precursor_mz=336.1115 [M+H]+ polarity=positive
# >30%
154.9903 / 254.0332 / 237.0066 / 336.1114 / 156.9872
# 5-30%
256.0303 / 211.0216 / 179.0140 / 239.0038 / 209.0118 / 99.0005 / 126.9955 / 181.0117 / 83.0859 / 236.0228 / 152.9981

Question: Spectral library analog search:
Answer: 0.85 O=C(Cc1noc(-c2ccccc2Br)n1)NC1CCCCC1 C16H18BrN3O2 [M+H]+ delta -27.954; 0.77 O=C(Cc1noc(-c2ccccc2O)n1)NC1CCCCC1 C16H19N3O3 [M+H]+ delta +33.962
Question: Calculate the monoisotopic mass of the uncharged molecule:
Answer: 335.1037
Question: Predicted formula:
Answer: C16H18ClN3O3
Question: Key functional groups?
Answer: amide; phenol; benzene ring; aryl chloride
Question: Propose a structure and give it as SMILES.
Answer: o1nc(CC(=O)NC2CCCCC2)nc1-c1ccc(O)c(Cl)c1
Question: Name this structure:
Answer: 2-[5-(3-chloro-4-hydroxyphenyl)-1,2,4-oxadiazol-3-yl]-N-cyclohexylacetamide
Question: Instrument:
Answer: Bruker timsTOF Pro 2
Question: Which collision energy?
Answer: 20/40/60 eV combined
Question: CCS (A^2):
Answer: 185.1
